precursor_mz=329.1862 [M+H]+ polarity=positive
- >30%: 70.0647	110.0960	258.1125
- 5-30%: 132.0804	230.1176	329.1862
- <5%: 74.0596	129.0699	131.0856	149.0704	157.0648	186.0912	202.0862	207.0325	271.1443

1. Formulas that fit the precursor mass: C10H26FN6O3P (+0.4 ppm), C19H24N2O3 (+0.7 ppm), C16H31ClF2S (-4.2 ppm), C9H25FN8O2S (-4.9 ppm); 20 CHNOPSFCl formulas within 5 ppm
2. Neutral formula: C19H24N2O3
3. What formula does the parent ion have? C19H25N2O3+
4. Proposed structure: CN(CC(O)CN1C(=O)CC2(CCc3ccccc32)C1=O)C1CC1
5. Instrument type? Orbitrap ID-X
6. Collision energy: NCE 30
